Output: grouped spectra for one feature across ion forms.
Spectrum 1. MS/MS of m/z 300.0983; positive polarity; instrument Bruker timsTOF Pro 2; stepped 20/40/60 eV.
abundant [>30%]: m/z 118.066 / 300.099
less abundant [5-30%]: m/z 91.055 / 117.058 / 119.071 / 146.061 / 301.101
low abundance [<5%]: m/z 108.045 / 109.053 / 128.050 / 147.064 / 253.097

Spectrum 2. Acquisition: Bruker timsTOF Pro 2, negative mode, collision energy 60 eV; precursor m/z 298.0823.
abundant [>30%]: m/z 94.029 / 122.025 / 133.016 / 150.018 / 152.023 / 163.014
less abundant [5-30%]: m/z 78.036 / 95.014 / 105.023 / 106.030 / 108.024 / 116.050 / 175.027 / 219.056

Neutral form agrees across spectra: 299.0910 from 300.0983 as [M+H]+, 299.0896 from 298.0823 as [M-H]-.
formula: C15H13N3O4
fragments: from the [M+H]+ precursor, 146.061 C9H8NO+; 118.066 C8H8N+; 117.058 C8H7N+; 109.053 C6H7NO+; 91.055 C7H7+
smiles: O=C(Nc1ccc(O)c([N+](=O)[O-])c1)C1CC1c1cccnc1
